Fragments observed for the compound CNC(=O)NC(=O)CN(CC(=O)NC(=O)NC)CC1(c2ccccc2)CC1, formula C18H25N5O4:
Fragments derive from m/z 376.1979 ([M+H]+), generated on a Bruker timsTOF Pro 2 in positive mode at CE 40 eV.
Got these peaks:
91.0549	224	C7H7+
103.0547	339	C8H7+
113.0357	83	C4H5N2O2+
115.0506	29	C4H7N2O2+
115.0545	47	C9H7+
116.0622	34	C9H8+
129.0701	176	C10H9+
131.0859	999	C10H11+
